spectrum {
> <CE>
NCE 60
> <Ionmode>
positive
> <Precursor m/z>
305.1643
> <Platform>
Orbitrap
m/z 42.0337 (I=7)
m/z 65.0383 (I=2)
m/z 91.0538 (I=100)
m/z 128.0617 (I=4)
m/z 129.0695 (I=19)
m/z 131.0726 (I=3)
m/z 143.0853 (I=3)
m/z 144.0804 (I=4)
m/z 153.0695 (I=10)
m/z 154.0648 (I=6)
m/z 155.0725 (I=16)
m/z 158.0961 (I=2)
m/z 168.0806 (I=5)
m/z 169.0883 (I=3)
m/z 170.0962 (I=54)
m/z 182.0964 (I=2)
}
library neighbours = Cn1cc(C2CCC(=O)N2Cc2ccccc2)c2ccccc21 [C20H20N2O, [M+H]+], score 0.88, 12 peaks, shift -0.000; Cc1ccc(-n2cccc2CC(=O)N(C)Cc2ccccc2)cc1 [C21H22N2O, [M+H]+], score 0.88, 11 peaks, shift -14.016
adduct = [M+H]+
candidate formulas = C12H24N4O3S (+0.4 ppm), C12H21F5N2O (-1.3 ppm), C20H20N2O (-1.8 ppm), C15H20F4N2 (+2.5 ppm), C12H22ClFN6 (-2.7 ppm); 10 CHNOPSFCl formulas within 5 ppm
formula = C20H20N2O
fragments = 170.0962 C12H12N+; 155.0725 C11H9N+; 153.0695 C12H9+; 129.0695 C10H9+; 91.0538 C7H7+
name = 1-benzyl-5-(2-methyl-1H-indol-3-yl)-2-pyrrolidinone
smiles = Cc1[nH]c2ccccc2c1C1CCC(=O)N1Cc1ccccc1
